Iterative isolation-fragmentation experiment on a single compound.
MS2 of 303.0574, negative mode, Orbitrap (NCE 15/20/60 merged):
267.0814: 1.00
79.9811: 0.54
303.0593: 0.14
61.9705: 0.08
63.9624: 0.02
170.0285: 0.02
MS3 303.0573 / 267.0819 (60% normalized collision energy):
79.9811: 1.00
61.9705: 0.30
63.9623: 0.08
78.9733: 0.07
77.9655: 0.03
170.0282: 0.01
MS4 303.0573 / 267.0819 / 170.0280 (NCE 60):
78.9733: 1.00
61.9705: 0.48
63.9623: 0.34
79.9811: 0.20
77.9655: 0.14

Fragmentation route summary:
C12H16ClN2O3S-, minus ClH gives C12H15N2O3S-, minus C5H7NO gives C7H8NO2S-
How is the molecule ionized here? [M+Cl]-. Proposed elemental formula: C12H16N2O3S. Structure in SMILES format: Cc1ccc(S(N)(=O)=O)c(C(=O)NCC2CC2)c1.
